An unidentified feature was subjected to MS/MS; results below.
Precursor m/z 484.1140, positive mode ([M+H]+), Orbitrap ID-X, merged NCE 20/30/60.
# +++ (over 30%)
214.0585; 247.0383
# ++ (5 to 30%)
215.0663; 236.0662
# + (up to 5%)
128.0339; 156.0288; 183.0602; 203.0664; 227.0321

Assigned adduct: [M+H]+. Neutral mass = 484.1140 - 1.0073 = 483.1067 Da.
Mass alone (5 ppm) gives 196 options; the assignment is C24H19F2N3O4S, error +0.6 ppm, RDBE 16.
Explaining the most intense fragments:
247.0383 C14H9F2S+, loss of C10H11N3O4
227.0321 C14H8FS+, loss of C10H12FN3O4
Answer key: Baloxavir (C24H19F2N3O4S); SMILES O=C1c2c(O)c(=O)ccn2N(C2c3ccccc3SCc3c2ccc(F)c3F)C2COCCN12
